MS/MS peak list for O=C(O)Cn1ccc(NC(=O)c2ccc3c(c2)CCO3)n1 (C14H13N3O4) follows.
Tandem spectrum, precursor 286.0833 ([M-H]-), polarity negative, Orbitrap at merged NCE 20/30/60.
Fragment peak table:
**big peaks** 41.9981 [CNO-]; 119.0498 [C8H7O-]; 162.0556 [C9H8NO2-]; 242.0929 [C13H12N3O2-]
**mid-size peaks** 286.0828 [C14H12N3O4-]
**small peaks** 81.0327 [C3H3N3-]; 187.0507
